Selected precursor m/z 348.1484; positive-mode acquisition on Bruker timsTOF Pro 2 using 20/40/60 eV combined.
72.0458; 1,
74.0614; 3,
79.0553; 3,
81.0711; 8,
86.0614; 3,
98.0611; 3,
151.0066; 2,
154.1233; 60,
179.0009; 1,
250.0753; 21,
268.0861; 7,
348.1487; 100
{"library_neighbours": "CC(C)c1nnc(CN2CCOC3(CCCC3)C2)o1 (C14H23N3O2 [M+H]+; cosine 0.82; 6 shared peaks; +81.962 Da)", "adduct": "[M+H]+", "neutral_mass": "347.1401", "formula": "C18H22ClN3O2", "precursor_ion": "C18H23ClN3O2+", "groups": "amide, tertiary amine, nitrile, benzene ring, morpholine, aryl chloride", "smiles": "C1CCCC12COCCN2CCC(=O)Nc1ccc(C#N)c(Cl)c1"}
